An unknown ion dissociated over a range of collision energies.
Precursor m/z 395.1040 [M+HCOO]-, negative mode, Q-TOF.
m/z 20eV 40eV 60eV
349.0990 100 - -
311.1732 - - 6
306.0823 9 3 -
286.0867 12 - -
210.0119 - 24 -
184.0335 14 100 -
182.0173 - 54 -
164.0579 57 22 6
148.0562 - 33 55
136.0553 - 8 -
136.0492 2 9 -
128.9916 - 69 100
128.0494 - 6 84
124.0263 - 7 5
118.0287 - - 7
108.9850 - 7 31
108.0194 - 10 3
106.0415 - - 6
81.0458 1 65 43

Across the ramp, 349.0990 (C15H15ClFN6O-) is the base peak at the low end and 128.9916 (C6H3ClF-) at the high end.
- Major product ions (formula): 349.0990 C15H15ClFN6O-; 184.0335 C9H8ClFN-; 182.0173 C9H6ClFN-; 164.0579 C6H6N5O-; 148.0562 C9H7FN-; 128.9916 C6H3ClF-; 128.0494 C9H6N-; 108.9850 C6H2Cl-
- From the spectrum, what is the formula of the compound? C15H16ClFN6O
- Deduced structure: O=C(NCc1nnnn1C1CC1)NC1CC1c1ccc(Cl)c(F)c1
- Which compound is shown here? 3-[(1R,2S)-2-(4-chloro-3-fluorophenyl)cyclopropyl]-1-[(1-cyclopropyl-1H-1,2,3,4-tetrazol-5-yl)methyl]urea
